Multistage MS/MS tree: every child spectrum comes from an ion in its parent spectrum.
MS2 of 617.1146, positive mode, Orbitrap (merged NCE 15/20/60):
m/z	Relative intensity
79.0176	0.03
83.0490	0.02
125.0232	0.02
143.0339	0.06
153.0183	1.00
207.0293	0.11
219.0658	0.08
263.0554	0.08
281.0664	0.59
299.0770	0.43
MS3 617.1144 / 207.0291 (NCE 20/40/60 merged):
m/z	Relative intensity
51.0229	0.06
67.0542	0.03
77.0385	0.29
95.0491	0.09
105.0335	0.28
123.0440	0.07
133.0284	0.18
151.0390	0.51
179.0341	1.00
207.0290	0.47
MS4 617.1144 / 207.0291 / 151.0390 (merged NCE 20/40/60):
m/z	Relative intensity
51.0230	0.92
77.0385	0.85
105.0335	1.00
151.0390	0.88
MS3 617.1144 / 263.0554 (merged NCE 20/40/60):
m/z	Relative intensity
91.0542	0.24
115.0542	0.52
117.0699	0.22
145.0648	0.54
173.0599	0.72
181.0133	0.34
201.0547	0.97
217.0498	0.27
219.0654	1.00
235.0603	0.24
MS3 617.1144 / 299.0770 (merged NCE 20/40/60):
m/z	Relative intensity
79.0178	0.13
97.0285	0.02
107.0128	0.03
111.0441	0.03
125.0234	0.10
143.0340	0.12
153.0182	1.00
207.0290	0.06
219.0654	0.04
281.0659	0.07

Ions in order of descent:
C28H25O16+, minus C18H18O11 gives C10H7O5+, minus C2O2 gives C8H7O3+
C28H25O16+, minus C15H14O10 gives C13H11O6+
C28H25O16+, minus C15H10O8 gives C13H15O8+
Identify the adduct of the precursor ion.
[M+H]+
Best-fit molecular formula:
C28H24O16
From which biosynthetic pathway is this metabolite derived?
Shikimates and Phenylpropanoids; Flavonoids
Suggested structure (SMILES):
c1c(O)cc(O)c2c(=O)c(OC3OC(C)C(O)C(O)C3OC(=O)c3cc(O)c(O)c(O)c3)c(-c3cc(O)c(O)c(O)c3)oc12
Putative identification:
Gallomyricitrin
In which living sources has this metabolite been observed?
Phedimus selskianus, Morella rubra
